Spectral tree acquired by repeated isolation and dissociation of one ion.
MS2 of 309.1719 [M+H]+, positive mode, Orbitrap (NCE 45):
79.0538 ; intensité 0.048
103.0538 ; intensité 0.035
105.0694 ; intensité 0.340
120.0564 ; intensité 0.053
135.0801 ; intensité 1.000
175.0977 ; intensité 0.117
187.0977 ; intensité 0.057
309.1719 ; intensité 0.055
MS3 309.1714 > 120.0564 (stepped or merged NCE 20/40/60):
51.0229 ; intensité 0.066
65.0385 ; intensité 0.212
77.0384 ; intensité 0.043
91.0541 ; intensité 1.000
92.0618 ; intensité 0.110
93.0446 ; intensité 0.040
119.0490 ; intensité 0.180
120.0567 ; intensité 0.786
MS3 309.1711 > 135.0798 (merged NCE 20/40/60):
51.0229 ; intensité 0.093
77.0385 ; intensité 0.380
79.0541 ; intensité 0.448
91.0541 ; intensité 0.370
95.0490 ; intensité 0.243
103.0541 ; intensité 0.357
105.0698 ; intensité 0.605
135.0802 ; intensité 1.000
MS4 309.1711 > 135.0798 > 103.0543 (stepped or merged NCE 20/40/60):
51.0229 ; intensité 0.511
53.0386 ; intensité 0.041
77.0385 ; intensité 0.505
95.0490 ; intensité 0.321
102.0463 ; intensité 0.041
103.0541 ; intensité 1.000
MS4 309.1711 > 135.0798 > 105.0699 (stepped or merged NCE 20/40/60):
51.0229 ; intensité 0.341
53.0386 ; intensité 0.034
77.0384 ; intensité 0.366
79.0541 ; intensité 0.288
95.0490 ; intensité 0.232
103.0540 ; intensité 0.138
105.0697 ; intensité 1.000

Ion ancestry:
C18H21N4O+ -(C12H15NO)-> C6H6N3+
C18H21N4O+ -(C9H10N4)-> C9H11O+ -(CH4O)-> C8H7+
C18H21N4O+ -(C9H10N4)-> C9H11O+ -(CH2O)-> C8H9+
1. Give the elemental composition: C18H20N4O
2. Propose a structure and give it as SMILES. COc1cccc(CCNc2nccn3nc(C4CC4)cc23)c1
